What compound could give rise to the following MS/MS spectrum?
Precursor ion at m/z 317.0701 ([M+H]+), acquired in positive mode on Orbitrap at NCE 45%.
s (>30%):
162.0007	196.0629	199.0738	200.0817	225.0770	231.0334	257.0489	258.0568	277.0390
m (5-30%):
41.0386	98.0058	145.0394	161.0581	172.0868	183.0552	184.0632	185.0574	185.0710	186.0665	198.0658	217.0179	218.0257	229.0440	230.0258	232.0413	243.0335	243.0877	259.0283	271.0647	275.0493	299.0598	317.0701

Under [M+H]+, neutral M equals 317.0701 - 1.0073 = 316.0628 Da.
For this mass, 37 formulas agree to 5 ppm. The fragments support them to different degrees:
C14H12N4O3S -0.6 ppm, 97%
C10H16F3N2O2PS +1.9 ppm, 66%
C9H13ClN8OS +2.1 ppm, 93%
C7H18ClN6O2PS -3.1 ppm, 84%
Alternative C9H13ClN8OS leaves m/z 271.0647 unexplained; C14H12N4O3S annotates it as C13H11N4OS+.
Given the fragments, C14H12N4O3S is the most plausible formula (-0.6 ppm; RDBE 11).
Peak-by-peak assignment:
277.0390 C11H9N4O3S+, loss of C3H4
271.0647 C13H11N4OS+, loss of formic acid (or H2O + CO) (CH2O2)
257.0489 C12H9N4OS+, loss of acetic acid (C2H4O2)
243.0335 C11H7N4OS+, loss of C3H6O2
231.0334 C10H7N4OS+, loss of C4H6O2
225.0770 C12H9N4O+, loss of C2H4O2S
41.0386 C3H5+, loss of C11H8N4O3S
Possible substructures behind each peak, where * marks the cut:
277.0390 *n1c(=O)c2ccccc2n2c(SCC(=O)O)nnc12
271.0647 *CSc1nnc2n(CC=C)c(=O)c3ccccc3n12
257.0489 *Sc1nnc2n(CC=C)c(=O)c3ccccc3n12
243.0335 *CSc1nnc2n(C*)c(=O)c3ccccc3n12
The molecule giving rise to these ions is C=CCn1c(=O)c2ccccc2n2c(SCC(=O)O)nnc12 (C14H12N4O3S).
